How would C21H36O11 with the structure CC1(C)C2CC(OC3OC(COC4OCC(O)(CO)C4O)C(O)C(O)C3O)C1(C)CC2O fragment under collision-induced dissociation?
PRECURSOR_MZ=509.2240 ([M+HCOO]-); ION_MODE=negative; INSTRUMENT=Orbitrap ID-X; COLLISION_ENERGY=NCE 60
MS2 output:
55.0186 98 C3H3O-
59.0135 594 C2H3O2-
71.0135 999 C3H3O2-
73.0292 543 C3H5O2-
83.0135 172 C4H3O2-
85.0292 519 C4H5O2-
89.0241 145 C3H5O3-
95.0136 78 C5H3O2-
99.0085 199 C4H3O3-
101.0241 868 C4H5O3-
113.0242 436 C5H5O3-
161.0452 198 C6H9O5-
